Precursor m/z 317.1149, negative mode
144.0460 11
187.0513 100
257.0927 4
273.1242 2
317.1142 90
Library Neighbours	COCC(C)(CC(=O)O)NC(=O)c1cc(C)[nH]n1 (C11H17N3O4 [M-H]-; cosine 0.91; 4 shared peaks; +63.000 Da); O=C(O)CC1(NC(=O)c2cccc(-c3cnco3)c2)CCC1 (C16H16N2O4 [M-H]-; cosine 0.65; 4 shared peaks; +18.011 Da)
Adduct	[M-H]-
Candidate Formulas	C16H24ClFOS (+0.4 ppm), C16H18N2O5 (+1.9 ppm), C12H25F2O3PS (-2.6 ppm), C13H25ClF2O2S (-3.2 ppm); 55 CHNOPSFCl formulas within 10 ppm
Formula	C16H18N2O5
Fragments	257.0927 C14H13N2O3-, 187.0513 C10H7N2O2-, 144.0460 C9H6NO-
Smiles	COCC(C)(CC(=O)O)NC(=O)c1cc2ccccc2c(=O)[nH]1
Instrument	Bruker timsTOF Pro 2
Collision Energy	20 eV
Ccs	177.3
